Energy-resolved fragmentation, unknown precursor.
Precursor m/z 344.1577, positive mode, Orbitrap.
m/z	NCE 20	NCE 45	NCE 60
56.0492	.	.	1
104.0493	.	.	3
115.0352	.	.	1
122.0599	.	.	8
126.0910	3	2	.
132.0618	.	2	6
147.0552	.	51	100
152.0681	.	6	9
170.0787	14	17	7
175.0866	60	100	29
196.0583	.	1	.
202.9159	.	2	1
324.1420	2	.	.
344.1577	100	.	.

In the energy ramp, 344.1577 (C16H21F3N3O2+) starts as the base peak and 147.0552 (C8H7N2O+) ends as it.
By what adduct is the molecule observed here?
[M+H]+
For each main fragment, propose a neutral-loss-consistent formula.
175.0866 C10H11N2O+; 170.0787 C6H11F3NO+; 147.0552 C8H7N2O+
What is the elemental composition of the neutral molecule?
C16H20F3N3O2
Best-matching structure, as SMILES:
O=C(Nc1ccc(C2CCC2)cn1)N1CCC(O)(C(F)(F)F)CC1
Best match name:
N-(5-cyclobutylpyridin-2-yl)-4-hydroxy-4-(trifluoromethyl)piperidine-1-carboxamide
